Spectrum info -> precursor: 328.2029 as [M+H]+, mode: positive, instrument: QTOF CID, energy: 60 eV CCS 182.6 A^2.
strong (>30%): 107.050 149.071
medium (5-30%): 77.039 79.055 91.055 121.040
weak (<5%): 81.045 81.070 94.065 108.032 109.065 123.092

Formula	C19H25N3O2
Smiles	CC(C)COc1ccccc1CNC(=O)c1cnn2c1CCCC2
